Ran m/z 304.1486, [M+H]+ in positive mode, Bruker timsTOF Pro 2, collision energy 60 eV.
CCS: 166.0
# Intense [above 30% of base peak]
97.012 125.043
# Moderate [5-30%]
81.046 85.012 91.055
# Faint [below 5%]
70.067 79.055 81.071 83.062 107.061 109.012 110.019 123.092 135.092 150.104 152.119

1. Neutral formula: C16H21N3OS
2. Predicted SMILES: CC(C)(C(=O)N1CCCC(c2ccn[nH]2)C1)c1cccs1
